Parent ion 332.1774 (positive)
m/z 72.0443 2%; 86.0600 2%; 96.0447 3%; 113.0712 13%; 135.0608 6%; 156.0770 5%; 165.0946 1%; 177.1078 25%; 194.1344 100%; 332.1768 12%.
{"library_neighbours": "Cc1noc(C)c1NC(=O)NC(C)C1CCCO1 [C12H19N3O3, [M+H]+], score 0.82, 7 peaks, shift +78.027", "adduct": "[M+H]+", "neutral_mass": "331.1696", "formula": "C18H22FN3O2", "precursor_ion": "C18H23FN3O2+", "groups": "urea, benzene ring, aryl fluoride", "smiles": "Cc1noc(C)c1NC(=O)NC1(C(C)(C)c2ccc(F)cc2)CC1", "instrument": "Bruker timsTOF Pro 2", "collision_energy": "20 eV", "ccs": "174.5"}
